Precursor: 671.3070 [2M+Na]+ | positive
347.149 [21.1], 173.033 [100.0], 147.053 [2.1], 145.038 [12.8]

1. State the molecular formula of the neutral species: C18H20N4O2
2. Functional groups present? amide; nitrile; benzene ring
3. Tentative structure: CCCN(Cc1ccc(C#N)cc1)C(=O)c1nc(C)c(C)[nH]c1=O
4. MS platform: Bruker timsTOF Pro 2
5. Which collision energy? 60 eV
6. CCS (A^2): 251.9
